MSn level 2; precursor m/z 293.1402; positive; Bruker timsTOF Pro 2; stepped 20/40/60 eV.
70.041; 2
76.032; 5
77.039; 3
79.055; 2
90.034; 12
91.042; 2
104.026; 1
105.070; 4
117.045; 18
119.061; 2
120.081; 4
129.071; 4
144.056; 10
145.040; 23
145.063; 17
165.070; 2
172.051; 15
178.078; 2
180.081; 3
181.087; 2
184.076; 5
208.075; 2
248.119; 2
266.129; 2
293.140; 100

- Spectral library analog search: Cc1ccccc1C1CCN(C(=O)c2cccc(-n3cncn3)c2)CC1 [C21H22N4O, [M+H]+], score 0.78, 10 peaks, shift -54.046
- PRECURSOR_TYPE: [M+H]+
- Elemental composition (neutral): C17H16N4O
- Diagnostic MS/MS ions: 77.039 = phenyl
- Which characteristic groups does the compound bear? amide, benzene ring
- Report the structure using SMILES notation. Cc1ccc(C)c(NC(=O)c2cccc(-n3cncn3)c2)c1
